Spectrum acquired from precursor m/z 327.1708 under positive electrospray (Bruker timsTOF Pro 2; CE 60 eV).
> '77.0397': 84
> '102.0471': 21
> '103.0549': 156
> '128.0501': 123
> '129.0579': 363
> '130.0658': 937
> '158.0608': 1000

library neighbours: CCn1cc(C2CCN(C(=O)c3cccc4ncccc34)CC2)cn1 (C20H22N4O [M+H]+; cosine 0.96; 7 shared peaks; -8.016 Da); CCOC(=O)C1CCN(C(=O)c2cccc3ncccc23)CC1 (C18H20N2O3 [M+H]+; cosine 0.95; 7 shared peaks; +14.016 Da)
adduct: [M+H]+
formula: C19H22N2O3
precursor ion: C19H23N2O3+
smiles: O=C(c1cccc2ncccc12)N1CCC(O)C2(CCOCC2)C1
